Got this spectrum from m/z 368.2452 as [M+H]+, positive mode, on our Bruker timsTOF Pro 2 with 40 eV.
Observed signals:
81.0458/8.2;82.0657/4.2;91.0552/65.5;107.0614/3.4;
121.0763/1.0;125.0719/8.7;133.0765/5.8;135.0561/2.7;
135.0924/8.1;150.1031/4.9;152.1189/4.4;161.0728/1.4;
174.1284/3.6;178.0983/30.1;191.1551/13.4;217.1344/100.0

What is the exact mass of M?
367.2372
Which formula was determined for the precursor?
C21H30N5O+
Which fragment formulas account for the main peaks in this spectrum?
217.1344 C13H17N2O+; 191.1551 C12H19N2+; 178.0983 C9H12N3O+; 125.0719 C6H9N2O+; 91.0552 C7H7+
Annotation, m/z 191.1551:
C12H19N2+
What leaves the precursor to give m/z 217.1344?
C8H13N3
Can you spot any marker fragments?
91.0552 = benzyl/tropylium
Molecular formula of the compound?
C21H29N5O
Ring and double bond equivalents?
10
Which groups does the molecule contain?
tertiary amine; urea; benzene ring; piperidine; pyrrolidine; pyrazole
Proposed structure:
O=C(NCC1CCN(Cc2ccccc2)C1)N1CCCCC1c1cn[nH]c1
